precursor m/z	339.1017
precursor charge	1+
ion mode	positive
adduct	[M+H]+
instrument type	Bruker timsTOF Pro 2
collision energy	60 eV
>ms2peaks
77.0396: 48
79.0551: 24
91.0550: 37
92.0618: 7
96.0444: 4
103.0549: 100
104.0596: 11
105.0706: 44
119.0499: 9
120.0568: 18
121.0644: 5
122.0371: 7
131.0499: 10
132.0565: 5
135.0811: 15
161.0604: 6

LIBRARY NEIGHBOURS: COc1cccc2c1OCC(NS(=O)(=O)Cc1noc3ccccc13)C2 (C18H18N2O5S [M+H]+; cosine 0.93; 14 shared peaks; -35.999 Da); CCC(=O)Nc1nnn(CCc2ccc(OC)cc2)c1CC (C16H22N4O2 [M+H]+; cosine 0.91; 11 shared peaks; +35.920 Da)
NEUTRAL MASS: 338.0936
FORMULA: C15H18N2O5S
PRECURSOR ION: C15H19N2O5S+
FRAGMENTS: 135.0811 C9H11O+, 131.0499 C9H7O+, 120.0568 C8H8O+, 105.0706 C8H9+, 103.0549 C8H7+, 91.0550 C7H7+, 79.0551 C6H7+, 77.0396 C6H5+
SMILES: COc1cccc2c1OCC(NS(=O)(=O)Cc1nocc1C)C2
